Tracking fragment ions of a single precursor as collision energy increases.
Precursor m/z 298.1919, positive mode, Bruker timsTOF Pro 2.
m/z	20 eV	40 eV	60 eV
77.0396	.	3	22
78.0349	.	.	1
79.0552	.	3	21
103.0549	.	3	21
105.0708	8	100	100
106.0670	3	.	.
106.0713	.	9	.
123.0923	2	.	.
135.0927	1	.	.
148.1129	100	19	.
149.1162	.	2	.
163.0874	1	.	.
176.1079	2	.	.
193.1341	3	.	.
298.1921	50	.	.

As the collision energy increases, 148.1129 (C10H14N+) gives way to 105.0708 (C8H9+) as the dominant ion.
1. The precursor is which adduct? [M+H]+
2. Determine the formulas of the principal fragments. 148.1129 C10H14N+, 105.0708 C8H9+, 103.0549 C8H7+, 79.0552 C6H7+, 77.0396 C6H5+
3. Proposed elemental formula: C18H23N3O
4. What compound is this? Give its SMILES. c1ccccc1CCN(C)CC(=O)NCCc1ccccn1
